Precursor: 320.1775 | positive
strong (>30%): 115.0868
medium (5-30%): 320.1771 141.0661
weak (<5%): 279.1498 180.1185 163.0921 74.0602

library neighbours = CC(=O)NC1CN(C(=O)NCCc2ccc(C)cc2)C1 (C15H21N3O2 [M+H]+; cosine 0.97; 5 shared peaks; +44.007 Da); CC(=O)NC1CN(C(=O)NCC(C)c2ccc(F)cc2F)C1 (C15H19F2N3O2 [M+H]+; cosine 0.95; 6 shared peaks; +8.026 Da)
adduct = [M+H]+
candidate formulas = C10H22FN9S (-0.2 ppm), C17H22FN3O2 (+1.9 ppm), C17H25N3OS (-5.0 ppm); 21 CHNOPSFCl formulas within 10 ppm
formula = C17H22FN3O2
precursor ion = C17H23FN3O2+
fragments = 180.1185 C11H15FN+; 141.0661 C6H9N2O2+; 115.0868 C5H11N2O+
smiles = CC(=O)NC1CN(C(=O)NCC2(c3ccc(F)cc3)CCC2)C1
instrument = Bruker timsTOF Pro 2
collision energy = 20 eV
ccs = 170.8
